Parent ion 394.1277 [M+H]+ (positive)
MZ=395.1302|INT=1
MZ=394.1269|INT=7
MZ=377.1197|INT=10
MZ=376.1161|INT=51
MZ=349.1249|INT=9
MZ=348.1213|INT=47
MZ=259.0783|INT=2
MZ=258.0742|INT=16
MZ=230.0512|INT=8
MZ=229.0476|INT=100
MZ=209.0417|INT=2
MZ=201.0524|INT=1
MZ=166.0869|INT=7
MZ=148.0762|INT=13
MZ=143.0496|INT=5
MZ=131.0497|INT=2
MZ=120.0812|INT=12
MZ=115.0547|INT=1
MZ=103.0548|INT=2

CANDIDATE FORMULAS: C10H26Cl2N7O3P (-1.9 ppm), C20H18F3NO4 (+4.1 ppm), C18H23N3O3S2 (+6.0 ppm); 140 CHNOPSFCl formulas within 10 ppm
FORMULA: C20H18F3NO4
SMILES: c1cccc(C2CC2C(=O)NCC(C(=O)O)c2ccccc2)c1OC(F)(F)F
INSTRUMENT: Bruker timsTOF Pro 2
COLLISION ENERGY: 20 eV
